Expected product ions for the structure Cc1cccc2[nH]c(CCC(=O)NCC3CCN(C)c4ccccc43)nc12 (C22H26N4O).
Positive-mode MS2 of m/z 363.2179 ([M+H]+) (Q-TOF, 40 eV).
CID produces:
187.087 100 C11H11N2O+
160.113 36 C11H14N+
145.078 32 C9H9N2+
132.081 10 C9H10N+
159.092 8 C10H11N2+
118.066 6 C8H8N+
144.081 3 C10H10N+
131.073 2 C9H9N+
